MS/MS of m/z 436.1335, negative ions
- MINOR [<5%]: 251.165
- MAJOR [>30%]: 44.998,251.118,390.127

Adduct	[M+HCOO]-
Candidate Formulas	C22H21N3O2S (-0.4 ppm), C13H27ClFN3O5S (+2.3 ppm), C24H22ClNO2 (+3.6 ppm); 62 CHNOPSFCl formulas within 5 ppm
Formula	C22H21N3O2S
Fragments	390.127 C22H20N3O2S-, 251.118 C16H15N2O-
Smiles	O=C(NCc1cccs1)Nc1ccc2c(c1)N(C(=O)c1ccccc1)CCC2
Instrument	Orbitrap ID-X
Collision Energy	20% (normalized)
